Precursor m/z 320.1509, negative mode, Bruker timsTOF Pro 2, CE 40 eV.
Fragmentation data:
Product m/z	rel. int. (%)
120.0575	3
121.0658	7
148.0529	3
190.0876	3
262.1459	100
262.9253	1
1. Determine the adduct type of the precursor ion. [M-H]-
2. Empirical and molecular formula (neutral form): C17H23NO5
3. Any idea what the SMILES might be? Cc1cc(C(=O)N2CCOCCC2C)cc(C)c1OCC(=O)O
